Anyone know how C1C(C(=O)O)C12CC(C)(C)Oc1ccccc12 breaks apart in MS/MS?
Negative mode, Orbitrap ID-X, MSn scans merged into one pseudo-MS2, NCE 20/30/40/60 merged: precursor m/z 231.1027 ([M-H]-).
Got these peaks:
mz = [187.1123, 231.1018, 132.0578, 106.0422]
intensity = [100, 43, 42, 7]
